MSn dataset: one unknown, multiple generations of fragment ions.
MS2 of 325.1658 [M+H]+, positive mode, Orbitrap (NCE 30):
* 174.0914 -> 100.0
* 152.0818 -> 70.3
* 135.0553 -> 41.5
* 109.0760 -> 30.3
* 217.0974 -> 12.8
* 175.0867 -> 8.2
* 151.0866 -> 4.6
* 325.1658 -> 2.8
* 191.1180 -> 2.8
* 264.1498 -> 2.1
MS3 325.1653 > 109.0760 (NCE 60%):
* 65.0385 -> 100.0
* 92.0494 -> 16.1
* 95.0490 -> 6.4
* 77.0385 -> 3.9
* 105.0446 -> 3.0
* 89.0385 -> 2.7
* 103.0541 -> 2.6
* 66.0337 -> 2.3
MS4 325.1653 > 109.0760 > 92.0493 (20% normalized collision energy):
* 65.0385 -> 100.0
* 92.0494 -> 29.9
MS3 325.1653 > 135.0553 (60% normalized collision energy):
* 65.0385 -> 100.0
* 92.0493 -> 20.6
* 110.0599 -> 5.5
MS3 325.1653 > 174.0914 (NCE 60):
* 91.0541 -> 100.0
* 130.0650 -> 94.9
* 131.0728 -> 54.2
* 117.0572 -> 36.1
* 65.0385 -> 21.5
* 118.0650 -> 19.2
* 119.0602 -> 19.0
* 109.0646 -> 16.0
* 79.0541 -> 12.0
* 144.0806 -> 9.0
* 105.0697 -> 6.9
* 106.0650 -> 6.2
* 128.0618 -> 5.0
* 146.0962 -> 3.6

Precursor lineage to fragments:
C18H21N4O2+ -(C12H12N2O2)-> C6H9N2+ -(H3N)-> C6H6N+
C18H21N4O2+ -(C11H14N2O)-> C7H7N2O+
C18H21N4O2+ -(C7H9N3O)-> C11H12NO+
formula	C18H20N4O2
smiles	Cc1ccc(N2CC(NC(=O)Nc3cccc(C)n3)CC2=O)cc1
